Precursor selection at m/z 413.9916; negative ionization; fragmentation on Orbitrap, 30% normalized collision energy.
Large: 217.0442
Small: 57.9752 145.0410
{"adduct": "[M-H]-", "neutral_mass": "414.9990", "formula": "C18H14BrN3O2S", "smiles": "C(=O)(Nc1nc(CC(=O)Nc2cccc(Br)c2)cs1)c1ccccc1"}
